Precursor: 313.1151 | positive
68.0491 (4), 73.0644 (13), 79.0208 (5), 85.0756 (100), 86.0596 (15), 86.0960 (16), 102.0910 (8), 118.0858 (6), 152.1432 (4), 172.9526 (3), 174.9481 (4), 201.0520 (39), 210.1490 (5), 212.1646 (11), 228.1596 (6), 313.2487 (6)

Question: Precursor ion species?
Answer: [M+H]+
Question: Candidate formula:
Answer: C15H15F3N2O2
Question: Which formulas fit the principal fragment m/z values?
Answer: 201.0520 C10H8F3O+, 86.0960 C5H12N+, 86.0596 C4H8NO+, 85.0756 C4H9N2+, 68.0491 C4H6N+
Question: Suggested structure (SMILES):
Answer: N#CCCCNC(=O)C1Cc2ccccc2OC1C(F)(F)F
Question: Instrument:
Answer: Orbitrap ID-X
Question: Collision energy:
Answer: NCE 30
